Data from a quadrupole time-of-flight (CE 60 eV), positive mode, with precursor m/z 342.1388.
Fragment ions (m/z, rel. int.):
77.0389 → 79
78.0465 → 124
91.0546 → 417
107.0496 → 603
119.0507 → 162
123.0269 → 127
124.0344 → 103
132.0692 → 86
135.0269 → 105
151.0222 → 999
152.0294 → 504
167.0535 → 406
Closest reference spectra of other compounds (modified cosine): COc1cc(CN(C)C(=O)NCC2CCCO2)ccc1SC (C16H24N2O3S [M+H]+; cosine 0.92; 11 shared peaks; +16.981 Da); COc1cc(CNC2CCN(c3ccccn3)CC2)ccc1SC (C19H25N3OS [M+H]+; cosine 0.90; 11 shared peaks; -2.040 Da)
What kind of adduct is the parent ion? [M+H]+
Formula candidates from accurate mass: C17H19N5OS (+1.4 ppm), C14H20FN5O2S (-1.9 ppm), C16H23NO5S (+5.4 ppm), C13H21F2NO7 (+8.5 ppm); 55 CHNOPSFCl formulas within 10 ppm
Formula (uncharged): C17H19N5OS
Write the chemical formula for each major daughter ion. 151.0222 C8H7OS+, 107.0496 C7H7O+, 91.0546 C7H7+
Structure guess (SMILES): n1nnc(C)n1-c1cccc(NCc2ccc(SC)c(OC)c2)c1
